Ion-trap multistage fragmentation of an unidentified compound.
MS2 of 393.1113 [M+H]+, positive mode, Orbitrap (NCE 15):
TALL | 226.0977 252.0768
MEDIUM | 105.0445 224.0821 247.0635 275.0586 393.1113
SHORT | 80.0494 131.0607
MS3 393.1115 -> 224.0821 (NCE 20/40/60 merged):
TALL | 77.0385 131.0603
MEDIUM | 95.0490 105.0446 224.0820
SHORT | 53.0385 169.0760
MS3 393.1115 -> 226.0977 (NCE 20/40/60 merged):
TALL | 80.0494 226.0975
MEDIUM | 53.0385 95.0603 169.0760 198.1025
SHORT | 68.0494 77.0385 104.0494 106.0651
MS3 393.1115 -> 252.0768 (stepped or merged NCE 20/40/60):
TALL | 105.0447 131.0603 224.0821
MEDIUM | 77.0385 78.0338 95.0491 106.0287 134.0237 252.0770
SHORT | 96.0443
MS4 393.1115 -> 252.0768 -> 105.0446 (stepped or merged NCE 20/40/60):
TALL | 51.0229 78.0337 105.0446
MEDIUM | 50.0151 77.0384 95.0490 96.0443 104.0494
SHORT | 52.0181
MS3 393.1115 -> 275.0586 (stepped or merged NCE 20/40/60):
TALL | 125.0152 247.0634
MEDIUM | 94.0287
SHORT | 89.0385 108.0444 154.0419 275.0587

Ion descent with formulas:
C21H18ClN4O2+ -(C8H8ClNO)-> C13H10N3O+
C21H18ClN4O2+ -(C8H6ClNO)-> C13H12N3O+
C21H18ClN4O2+ -(C7H8ClN)-> C14H10N3O2+ -(C8H5NO2)-> C6H5N2+
Based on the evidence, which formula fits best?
C21H17ClN4O2
Best-matching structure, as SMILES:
O=C(NCc1cccc(Cl)c1)c1cccn1Cc1nc(-c2ccccc2)no1
